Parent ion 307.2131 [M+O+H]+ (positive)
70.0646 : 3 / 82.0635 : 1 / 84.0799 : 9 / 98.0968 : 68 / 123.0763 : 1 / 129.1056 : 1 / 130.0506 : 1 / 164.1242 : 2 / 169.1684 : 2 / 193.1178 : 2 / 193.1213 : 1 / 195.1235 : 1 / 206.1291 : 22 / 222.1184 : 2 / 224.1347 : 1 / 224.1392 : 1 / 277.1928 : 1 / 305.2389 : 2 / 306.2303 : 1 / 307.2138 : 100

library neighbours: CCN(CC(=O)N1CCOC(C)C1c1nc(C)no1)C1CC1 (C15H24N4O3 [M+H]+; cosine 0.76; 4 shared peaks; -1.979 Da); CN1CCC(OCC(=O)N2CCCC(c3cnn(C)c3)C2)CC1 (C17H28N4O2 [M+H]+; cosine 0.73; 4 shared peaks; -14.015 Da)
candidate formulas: C16H26N4O (+0.9 ppm), C16H34S2 (+2.5 ppm), C14H31N2O2P (-4.8 ppm), C15H31ClN2O (-5.5 ppm); 7 CHNOPSFCl formulas within 10 ppm
formula: C16H26N4O
smiles: Cn1cc(CC(=O)N2CCC(CN3CCCCC3)C2)cn1
instrument: Bruker timsTOF Pro 2
collision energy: 20 eV
ccs: 168.5
